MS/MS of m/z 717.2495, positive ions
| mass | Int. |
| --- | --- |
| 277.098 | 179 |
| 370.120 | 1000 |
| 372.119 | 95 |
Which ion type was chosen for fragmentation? [2M+Na]+. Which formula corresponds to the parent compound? C17H21N3O3S. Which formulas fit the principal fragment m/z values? 277.098 C12H18N2NaO2S+. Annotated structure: CC(c1cccc(N2CCCS2(=O)=O)c1)N(C)C(=O)c1ccc[nH]1. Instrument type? Bruker timsTOF Pro 2. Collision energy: 20/40/60 eV combined. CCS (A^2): 249.3.
